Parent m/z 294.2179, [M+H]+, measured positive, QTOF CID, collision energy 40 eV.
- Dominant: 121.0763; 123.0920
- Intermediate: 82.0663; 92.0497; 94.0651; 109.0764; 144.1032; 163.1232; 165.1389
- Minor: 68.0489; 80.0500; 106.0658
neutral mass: 293.2103
precursor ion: C16H28N3O2+
fragments: 123.0920 C7H11N2+, 121.0763 C7H9N2+, 109.0764 C6H9N2+
formula: C16H27N3O2
rdbe: 5
groups: alcohol; methoxy; tertiary amine; aniline nitrogen; pyridine; pyrrolidine
smiles: COC1CC(CO)N(Cc2ccc(N(C)C(C)C)nc2)C1
